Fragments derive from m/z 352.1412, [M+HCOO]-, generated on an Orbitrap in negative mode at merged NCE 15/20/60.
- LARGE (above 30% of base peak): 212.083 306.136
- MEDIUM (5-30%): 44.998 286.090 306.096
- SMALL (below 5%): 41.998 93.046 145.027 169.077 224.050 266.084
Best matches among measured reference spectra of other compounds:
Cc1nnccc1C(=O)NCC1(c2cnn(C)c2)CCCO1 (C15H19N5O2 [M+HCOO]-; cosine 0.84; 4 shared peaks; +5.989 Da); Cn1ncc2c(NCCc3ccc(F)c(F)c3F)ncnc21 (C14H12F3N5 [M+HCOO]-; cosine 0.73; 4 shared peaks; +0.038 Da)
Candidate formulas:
C13H22FNO6 (-0.4 ppm), C17H17N5O (-1.0 ppm), C9H21N7O3S (+1.1 ppm), C16H21NO5 (+3.3 ppm), C14H18FN5O2 (-4.7 ppm); 12 CHNOPSFCl formulas within 5 ppm
Which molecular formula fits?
C17H17N5O
Annotate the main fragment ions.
306.136 C17H16N5O-; 212.083 C12H10N3O-; 169.077 C11H9N2-
Which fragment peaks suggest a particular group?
41.998 = cyanate
What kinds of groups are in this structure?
amide, benzene ring, imidazole
Molecular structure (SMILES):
Cc1cnc(C(=O)Nc2cccc(-c3nc(C)c(C)[nH]3)c2)cn1
